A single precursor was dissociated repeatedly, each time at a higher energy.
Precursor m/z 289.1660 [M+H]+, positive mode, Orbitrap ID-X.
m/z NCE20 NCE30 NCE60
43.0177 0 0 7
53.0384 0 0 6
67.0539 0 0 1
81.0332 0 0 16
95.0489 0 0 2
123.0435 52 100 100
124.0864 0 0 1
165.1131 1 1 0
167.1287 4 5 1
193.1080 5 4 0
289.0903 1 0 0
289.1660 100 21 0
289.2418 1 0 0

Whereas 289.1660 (C15H21N4O2+) is the most intense fragment under gentle conditions, 123.0435 (C7H7O2+) prevails under harsh ones.
{"formula": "C15H20N4O2", "smiles": "Cc1cc(C(=O)N2CCN(c3nccn3C)CC2)c(C)o1"}
